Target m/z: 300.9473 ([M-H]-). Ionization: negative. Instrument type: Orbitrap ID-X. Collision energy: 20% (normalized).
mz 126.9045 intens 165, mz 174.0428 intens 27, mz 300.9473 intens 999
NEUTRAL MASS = 301.9552
FORMULA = C9H7IN2O2
PRECURSOR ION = C9H6IN2O2-
FRAGMENTS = 126.9045 I-
DIAGNOSTIC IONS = 126.9045 = iodide
SMILES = COC(=O)c1ccc2c(I)[nH]nc2c1
